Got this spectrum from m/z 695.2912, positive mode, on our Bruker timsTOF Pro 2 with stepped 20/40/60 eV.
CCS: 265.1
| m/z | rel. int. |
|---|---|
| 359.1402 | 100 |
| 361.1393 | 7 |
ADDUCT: [2M+Na]+
FORMULA: C17H24N2O3S
FRAGMENTS: 359.1402 C17H24N2NaO3S+
